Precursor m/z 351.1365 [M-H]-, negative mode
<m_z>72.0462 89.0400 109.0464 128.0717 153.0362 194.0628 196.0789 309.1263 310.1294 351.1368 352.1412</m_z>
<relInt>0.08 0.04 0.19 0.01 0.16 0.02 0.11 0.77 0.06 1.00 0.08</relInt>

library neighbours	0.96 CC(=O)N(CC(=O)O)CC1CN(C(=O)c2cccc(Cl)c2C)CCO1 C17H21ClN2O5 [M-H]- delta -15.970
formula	C17H21FN2O5
fragments	309.1263 C15H18FN2O4-; 196.0789 C10H11FNO2-; 109.0464 C7H6F-; 89.0400 C7H5-; 72.0462 C3H6NO-
smiles	CC(=O)N(CC(=O)O)CC1CN(C(=O)c2cccc(F)c2C)CCO1
instrument	Bruker timsTOF Pro 2
collision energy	stepped 20/40/60 eV
ccs	176.9
